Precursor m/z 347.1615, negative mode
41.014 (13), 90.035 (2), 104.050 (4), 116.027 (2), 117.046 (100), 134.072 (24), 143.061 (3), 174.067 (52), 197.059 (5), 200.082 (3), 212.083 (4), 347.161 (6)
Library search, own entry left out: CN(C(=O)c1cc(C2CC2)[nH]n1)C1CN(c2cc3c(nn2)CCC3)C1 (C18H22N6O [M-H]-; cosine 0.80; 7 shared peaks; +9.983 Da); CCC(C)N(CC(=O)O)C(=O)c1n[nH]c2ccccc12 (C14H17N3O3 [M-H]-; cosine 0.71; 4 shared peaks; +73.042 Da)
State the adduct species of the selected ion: [M-H]-
What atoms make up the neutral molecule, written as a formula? C19H20N6O
Determine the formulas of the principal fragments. 174.067 C9H8N3O-, 134.072 C7H8N3-, 117.046 C7H5N2-
Tentative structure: C1Cc2cc(N3CC(N(C)C(=O)c4n[nH]c5ccccc45)C3)nnc2C1
Instrument: Orbitrap ID-X, MSn scans merged into one pseudo-MS2
Which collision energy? merged NCE 20/30/40/60
